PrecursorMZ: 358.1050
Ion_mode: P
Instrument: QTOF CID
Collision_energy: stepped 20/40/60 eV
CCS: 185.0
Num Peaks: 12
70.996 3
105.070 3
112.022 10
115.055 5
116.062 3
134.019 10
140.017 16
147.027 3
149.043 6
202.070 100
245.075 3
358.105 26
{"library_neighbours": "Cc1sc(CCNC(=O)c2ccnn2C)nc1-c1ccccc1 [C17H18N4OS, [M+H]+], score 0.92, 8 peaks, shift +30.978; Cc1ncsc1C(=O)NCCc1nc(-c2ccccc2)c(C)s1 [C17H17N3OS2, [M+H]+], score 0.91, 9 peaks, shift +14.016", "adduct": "[M+H]+", "formula": "C18H19N3OS2", "smiles": "Cc1nc(C)c(C(=O)NCCc2nc(-c3ccccc3)c(C)s2)s1"}
